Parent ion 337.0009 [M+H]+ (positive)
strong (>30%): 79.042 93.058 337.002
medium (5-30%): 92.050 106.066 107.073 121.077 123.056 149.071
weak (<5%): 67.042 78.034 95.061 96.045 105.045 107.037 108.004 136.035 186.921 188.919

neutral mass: 335.9932
formula: C14H13BrN2OS
fragments: 186.921 C6H4BrS+; 149.071 C8H9N2O+; 123.056 C6H7N2O+; 121.077 C7H9N2+; 107.037 C6H5NO+; 79.042 C5H5N+
smiles: O=C(NCCSc1ccc(Br)cc1)c1ccncc1
name: N-{2-[(4-bromophenyl)sulfanyl]ethyl}pyridine-4-carboxamide
instrument: Bruker timsTOF Pro 2
collision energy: stepped 20/40/60 eV
ccs: 164.0
